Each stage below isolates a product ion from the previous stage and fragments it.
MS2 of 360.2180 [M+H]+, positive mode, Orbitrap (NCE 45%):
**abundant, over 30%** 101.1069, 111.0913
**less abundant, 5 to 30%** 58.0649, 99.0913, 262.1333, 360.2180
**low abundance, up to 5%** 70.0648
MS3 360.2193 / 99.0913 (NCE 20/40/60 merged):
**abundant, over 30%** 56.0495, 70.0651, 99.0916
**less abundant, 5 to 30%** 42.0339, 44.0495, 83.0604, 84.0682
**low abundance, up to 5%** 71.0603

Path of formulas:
C22H26N5+, minus C17H15N3 gives C5H11N2+
{"formula": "C22H25N5", "smiles": "CN1CCN(C=Nc2nc3c(c(-c4ccccc4)c2C#N)CCCC3)CC1"}
